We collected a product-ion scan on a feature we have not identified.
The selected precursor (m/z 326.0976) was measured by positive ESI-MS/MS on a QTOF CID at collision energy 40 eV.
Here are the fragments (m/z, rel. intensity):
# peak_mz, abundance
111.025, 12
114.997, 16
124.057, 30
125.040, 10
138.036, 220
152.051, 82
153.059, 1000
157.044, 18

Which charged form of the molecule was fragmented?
[M+H]+
Deduce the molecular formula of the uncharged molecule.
C14H16FN3O3S
Identify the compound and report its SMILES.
CC(C)n1cnc(S(=O)(=O)N2CCOc3cc(F)ccc32)c1
